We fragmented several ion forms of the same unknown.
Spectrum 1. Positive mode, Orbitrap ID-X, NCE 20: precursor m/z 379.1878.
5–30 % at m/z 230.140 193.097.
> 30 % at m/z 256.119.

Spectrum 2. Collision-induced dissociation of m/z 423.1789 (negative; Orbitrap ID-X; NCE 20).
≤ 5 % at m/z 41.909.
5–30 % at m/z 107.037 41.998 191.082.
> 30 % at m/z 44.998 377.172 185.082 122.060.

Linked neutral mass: 378.1805 from 379.1878 as [M+H]+, 378.1807 from 423.1789 as [M+HCOO]-
1. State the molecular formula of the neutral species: C20H22N6O2
2. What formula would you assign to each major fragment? from the [M+HCOO]- precursor, 377.172 C20H21N6O2-, 41.998 CNO-
3. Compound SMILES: COc1ccccc1NC(=O)NCCn1nc(-c2cnccn2)cc1C1CC1
